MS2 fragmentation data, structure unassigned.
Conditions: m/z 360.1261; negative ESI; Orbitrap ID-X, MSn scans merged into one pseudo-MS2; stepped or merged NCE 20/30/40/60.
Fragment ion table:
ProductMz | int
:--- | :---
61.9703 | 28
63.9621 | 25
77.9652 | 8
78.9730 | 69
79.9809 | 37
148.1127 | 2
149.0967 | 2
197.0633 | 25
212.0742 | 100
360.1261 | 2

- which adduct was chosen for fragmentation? [M-H]-
- Predicted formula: C19H23NO4S
- In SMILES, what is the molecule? c1c(CC)ccc(CC)c1S(=O)(=O)NC(CC(=O)O)c1ccccc1
